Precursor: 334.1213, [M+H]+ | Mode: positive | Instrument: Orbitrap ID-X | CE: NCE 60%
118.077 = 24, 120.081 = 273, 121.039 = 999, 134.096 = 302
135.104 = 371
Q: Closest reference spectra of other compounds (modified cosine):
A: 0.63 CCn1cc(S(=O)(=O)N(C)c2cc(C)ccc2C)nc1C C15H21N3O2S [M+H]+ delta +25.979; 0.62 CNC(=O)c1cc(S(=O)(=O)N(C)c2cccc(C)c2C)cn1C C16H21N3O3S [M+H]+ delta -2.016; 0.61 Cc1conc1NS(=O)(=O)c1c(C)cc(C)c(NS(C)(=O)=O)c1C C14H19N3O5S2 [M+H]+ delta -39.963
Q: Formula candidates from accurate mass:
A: C15H21ClFNO4 (-0.9 ppm), C16H19N3O3S (-2.1 ppm), C16H16F5NO (-3.5 ppm), C9H25ClN5O2PS (-4.5 ppm); 35 CHNOPSFCl formulas within 5 ppm
Q: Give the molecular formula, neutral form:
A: C16H19N3O3S
Q: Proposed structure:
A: Cc1ccc(C)c(N(CC(=O)Nc2cccnc2)S(C)(=O)=O)c1
